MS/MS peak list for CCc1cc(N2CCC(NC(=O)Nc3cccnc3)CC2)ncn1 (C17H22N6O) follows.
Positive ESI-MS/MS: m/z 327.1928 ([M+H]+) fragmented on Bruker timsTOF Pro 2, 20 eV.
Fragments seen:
# tall (> 30 %)
327.1934; 207.1610; 121.0407
# medium (5–30 %)
233.1407; 190.1349
